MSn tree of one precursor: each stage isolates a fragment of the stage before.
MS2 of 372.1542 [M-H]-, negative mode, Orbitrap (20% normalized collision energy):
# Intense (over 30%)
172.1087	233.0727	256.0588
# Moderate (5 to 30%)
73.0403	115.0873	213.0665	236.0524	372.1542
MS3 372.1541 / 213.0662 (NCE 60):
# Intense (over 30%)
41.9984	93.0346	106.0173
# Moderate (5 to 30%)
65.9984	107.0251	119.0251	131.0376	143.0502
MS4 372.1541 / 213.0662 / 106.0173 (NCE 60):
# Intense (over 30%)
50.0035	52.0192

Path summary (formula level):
C17H21F3N3O3-, minus C5H12F3NO gives C12H9N2O2-, minus C7H7O gives C5H2N2O-
{"formula": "C17H22F3N3O3", "smiles": "CC(C)(C)NC(=O)NC(=O)CNC1Cc2ccccc2OC1C(F)(F)F"}
